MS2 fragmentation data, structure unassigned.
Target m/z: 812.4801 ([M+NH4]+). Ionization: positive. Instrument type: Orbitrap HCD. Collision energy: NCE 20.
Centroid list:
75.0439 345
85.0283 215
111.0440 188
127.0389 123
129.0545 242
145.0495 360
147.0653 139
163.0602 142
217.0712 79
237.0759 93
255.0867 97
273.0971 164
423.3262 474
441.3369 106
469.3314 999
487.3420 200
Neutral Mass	794.4453
Precursor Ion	C42H70NO14+
Fragments	469.3314 C30H45O4+, 423.3262 C29H43O2+, 145.0495 C6H9O4+, 129.0545 C6H9O3+, 75.0439 C3H7O2+
Formula	C42H66O14
Rdbe	10
Class	Prenol lipids / Terpene glycosides
Np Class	Terpenoids > Triterpenoids > Ursane and Taraxastane triterpenoids
Groups	carboxylic acid, alcohol, glycoside
Smiles	CC1CCC2(C(=O)O)CCC3(C(=O)O)C(=CCC4C5(C)CCC(OC6OC(C)C(O)C(OC7OC(CO)C(O)C(O)C7O)C6O)C(C)(C)C5CCC43C)C2C1C
Name	Quinovic acid glycoside 2
Main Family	Rubiaceae
